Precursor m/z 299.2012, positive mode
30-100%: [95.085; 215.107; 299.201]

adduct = [M+H-2H2O]+
candidate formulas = C13H30N6O2S (-0.1 ppm), C11H24F2N10 (-0.9 ppm), C20H30O4 (+1.9 ppm), C18H35FS2 (-4.1 ppm); 10 CHNOPSFCl formulas within 5 ppm
formula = C20H30O4
fragments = 215.107 C14H15O2+, 95.085 C7H11+
groups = carboxylic acid, alcohol
name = ent-16beta,17-Dihydroxy-9(11)-kauren-19-oic acid
smiles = CC1(C(=O)O)CCCC2(C)C3=CCC4CC3(CCC12)CC4(O)CO
reported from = Ceriops decandra, Ceriops tagal
instrument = Orbitrap ID-X
collision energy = NCE 30
